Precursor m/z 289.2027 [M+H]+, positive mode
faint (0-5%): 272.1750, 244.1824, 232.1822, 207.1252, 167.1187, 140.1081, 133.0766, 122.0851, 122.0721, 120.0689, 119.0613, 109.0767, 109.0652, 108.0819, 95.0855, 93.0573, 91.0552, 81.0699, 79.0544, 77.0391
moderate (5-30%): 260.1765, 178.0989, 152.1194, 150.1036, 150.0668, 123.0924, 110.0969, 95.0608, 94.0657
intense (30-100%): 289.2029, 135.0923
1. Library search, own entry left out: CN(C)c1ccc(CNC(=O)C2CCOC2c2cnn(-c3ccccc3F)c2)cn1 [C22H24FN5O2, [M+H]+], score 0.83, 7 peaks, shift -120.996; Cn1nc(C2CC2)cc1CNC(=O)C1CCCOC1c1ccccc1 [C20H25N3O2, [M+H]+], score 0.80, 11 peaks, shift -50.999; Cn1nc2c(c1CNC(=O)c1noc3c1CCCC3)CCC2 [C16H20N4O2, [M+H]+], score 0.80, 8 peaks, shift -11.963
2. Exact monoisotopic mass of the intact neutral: 288.1950
3. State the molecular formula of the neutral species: C16H24N4O
4. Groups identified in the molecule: amide; secondary amine; pyrazole
5. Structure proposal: Cn1nc(C2CC2)cc1CNC(=O)C1NCC12CCCC2
6. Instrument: Bruker timsTOF Pro 2
7. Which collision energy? stepped 20/40/60 eV
8. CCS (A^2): 171.3
